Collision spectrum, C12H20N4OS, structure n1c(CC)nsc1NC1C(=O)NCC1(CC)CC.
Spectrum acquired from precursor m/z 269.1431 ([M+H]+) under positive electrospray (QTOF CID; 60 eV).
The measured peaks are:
73.012:129 75.003:120 79.055:133[C6H7+] 81.071:86[C6H9+] 82.066:180[C5H8N+] 86.007:69 88.023:999 93.058:84[C6H7N+] 96.045:156[C5H6NO+] 96.083:92[C6H10N+] 98.072:59 98.098:111[C6H12N+] 103.034:256 108.081:78[C7H10N+] 109.077:69[C6H9N2+] 112.077:147[C6H10NO+] 127.033:71[C5H7N2S+] 130.044:271[C4H8N3S+] 142.044:173[C5H8N3S+]
Collision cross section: 162.0
